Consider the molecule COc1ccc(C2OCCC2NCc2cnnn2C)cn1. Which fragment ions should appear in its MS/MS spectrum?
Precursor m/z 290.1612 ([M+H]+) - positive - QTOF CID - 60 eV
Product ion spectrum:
INTENSE [> 30 %]: 122.0609 [C7H8NO+],84.0557 [C3H6N3+],94.0656 [C6H8N+] | MODERATE [5–30 %]: 138.0559 [C7H8NO2+],78.0340 [C5H4N+],161.0709 [C9H9N2O+],108.0450 [C6H6NO+],93.0576 [C6H7N+]
